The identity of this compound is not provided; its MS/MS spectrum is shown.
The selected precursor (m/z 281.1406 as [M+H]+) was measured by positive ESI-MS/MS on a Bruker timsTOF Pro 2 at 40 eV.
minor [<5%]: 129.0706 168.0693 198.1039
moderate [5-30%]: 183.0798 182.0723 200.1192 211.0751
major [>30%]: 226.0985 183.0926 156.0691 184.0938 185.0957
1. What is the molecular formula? C16H16N4O
2. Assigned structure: C#CCNC(=O)NC(C)c1ccc(-c2cncnc2)cc1
3. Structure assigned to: 3-(prop-2-yn-1-yl)-1-{1-[4-(pyrimidin-5-yl)phenyl]ethyl}urea
